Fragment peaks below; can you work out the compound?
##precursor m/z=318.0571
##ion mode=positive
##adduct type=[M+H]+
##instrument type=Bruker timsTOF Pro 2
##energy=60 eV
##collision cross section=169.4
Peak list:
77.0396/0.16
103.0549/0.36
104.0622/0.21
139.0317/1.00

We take [M+H]+, so the intact neutral weighs 318.0571 - 1.0073 = 317.0498 Da.
Mass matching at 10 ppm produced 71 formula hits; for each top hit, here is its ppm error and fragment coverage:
C13H16ClNO4S +3.0 ppm, 100%
C11H7N7O5 -3.3 ppm, 100%
C16H13Cl2N3 +3.7 ppm, 100%
C15H7N7S +4.6 ppm, 100%
Product-ion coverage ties C13H16ClNO4S with C11H7N7O5; formula assigned as C13H16ClNO4S (+3.0 ppm, RDBE 6).
So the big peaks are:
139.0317 C8H8Cl+, loss of C5H9NO4S
104.0622 C8H8+, loss of C5H9ClNO4S
103.0549 C8H7+, loss of C5H10ClNO4S
77.0396 C6H5+, loss of C7H12ClNO4S; phenyl
Bond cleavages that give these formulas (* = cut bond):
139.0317 *Cc1ccc(C)cc1Cl
104.0622 *Cc1ccc(C)cc1*
103.0549 *Cc1ccc(C)cc1*
Record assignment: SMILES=Cc1ccc(CC(=O)NC2CS(=O)(=O)CC2O)c(Cl)c1; formula=C13H16ClNO4S
